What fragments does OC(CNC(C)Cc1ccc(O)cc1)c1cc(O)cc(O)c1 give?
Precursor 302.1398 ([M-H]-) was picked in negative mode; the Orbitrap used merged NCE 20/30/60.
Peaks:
strong (>30%): 302.138 [C17H20NO4-] 139.040 [C7H7O3-]
medium (5-30%): 137.024 [C7H5O3-] 97.029 95.050 [C6H7O-] 138.032 [C7H6O3-] 168.066 [C8H10NO3-] 69.034 [C4H5O-]
